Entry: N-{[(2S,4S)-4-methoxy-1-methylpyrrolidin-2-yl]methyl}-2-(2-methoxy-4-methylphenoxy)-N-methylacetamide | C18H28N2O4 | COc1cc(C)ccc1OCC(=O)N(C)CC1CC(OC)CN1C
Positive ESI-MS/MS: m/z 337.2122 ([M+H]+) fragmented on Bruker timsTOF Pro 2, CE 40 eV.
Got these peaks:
# m/z (Th)	rel. int.	annotation
80.050	3	C5H6N+
81.058	5	C5H7N+
82.066	50	C5H8N+
85.065	3	C5H9O+
94.066	13	C6H8N+
96.081	41	C6H10N+
100.076	5	C5H10NO+
114.092	100	C6H12NO+
127.100	4	C7H13NO+
128.108	98	C7H14NO+
136.052	6	C8H8O2+
151.076	4	C9H11O2+
199.145	10	C10H19N2O2+
CCS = 180.9
